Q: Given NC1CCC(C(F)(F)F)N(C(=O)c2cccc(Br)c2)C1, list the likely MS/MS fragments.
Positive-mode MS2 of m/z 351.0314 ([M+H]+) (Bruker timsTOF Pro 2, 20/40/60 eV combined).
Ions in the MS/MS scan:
strong (>30%): 154.9495 [C6H4Br+] 182.9450 [C7H4BrO+]
medium (5-30%): 152.0685 [C6H9F3N+] 334.0054 [C13H12BrF3NO+] 351.0317 [C13H15BrF3N2O+]
weak (<5%): 76.0310 [C6H4+]
CCS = 168.7
